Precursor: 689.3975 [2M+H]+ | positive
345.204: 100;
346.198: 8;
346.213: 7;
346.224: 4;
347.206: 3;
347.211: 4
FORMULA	C17H24N6O2
RDBE	9
INSTRUMENT	Bruker timsTOF Pro 2
COLLISION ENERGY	40 eV
